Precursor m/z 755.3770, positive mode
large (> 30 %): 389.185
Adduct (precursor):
[2M+Na]+
Formula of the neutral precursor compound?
C22H26N2O3
What's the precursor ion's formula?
C44H52N4NaO6+
Annotate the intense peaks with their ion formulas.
389.185 C22H26N2NaO3+
MS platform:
Bruker timsTOF Pro 2
Which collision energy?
40 eV
CCS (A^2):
270.8
